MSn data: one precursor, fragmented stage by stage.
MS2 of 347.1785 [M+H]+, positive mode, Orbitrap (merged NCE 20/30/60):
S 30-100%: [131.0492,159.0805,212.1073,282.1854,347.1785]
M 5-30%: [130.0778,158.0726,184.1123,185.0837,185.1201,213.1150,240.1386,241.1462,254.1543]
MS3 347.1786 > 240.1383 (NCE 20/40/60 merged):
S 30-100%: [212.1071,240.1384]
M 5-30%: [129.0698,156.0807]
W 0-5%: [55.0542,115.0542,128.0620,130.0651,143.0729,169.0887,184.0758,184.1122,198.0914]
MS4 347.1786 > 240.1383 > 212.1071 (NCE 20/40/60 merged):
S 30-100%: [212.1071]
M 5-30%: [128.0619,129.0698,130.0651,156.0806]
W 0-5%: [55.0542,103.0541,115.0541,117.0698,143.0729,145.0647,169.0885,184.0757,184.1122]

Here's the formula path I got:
C19H27N2O2S+ -(C3H9NOS)-> C16H18NO+ -(C2H4)-> C14H14NO+
1. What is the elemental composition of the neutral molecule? C19H26N2O2S
2. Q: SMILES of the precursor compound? N=S1(=O)CCCC2(CCCN2C(=O)c2cccc(C3CCC3)c2)C1
